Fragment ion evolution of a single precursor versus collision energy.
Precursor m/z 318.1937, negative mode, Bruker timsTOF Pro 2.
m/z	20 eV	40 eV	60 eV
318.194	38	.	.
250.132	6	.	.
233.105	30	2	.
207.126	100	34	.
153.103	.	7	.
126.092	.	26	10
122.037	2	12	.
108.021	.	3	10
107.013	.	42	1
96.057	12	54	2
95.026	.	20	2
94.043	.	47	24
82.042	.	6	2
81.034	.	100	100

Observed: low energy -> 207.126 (C10H15N4O-) base peak; high energy -> 81.034 (C5H5O-) base peak.
{"adduct": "[M-H]-", "formula": "C16H25N5O2", "smiles": "CC(C)=CCNC(=O)Nc1cnn(CC(=O)NC2CCCC2)c1"}
